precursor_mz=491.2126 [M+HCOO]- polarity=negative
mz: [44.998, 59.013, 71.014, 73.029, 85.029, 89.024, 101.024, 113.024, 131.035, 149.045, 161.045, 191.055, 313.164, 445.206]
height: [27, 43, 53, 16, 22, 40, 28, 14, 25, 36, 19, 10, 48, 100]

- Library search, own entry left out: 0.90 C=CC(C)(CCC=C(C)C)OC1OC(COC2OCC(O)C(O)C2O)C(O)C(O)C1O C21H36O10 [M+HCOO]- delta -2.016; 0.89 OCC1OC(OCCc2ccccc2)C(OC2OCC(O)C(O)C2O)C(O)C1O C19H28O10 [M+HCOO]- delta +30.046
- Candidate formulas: C20H29F3N4O4 (+0.7 ppm), C21H34O10 (-1.8 ppm), C23H28F2N4O3 (+3.2 ppm), C21H30F4N4S (+3.7 ppm); 79 CHNOPSFCl formulas within 5 ppm
- Formula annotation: C21H34O10
- What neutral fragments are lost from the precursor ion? CH2O2 (formic acid from the adduct) to 445.206
- Which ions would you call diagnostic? 59.013 = acetate or sugar cross-ring ion
- Class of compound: Terpene glycosides
- Classification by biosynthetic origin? Terpenoids > Monoterpenoids
- Functional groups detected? alcohol; glycoside
- Top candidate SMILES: C1(O)C(OCC2OC(OCC3=CCC4CC3C4(C)C)C(O)C(O)C2O)OCC(O)C1O
- Title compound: [(1S,5R)-6,6-Dimethylbicyclo[3.1.1]hept-2-en-2-yl]methyl 6-O-alpha-L-arabinopyranosyl-beta-D-glucopyranoside
- Instrument: Orbitrap ID-X
- CE: NCE 20/30/60 merged
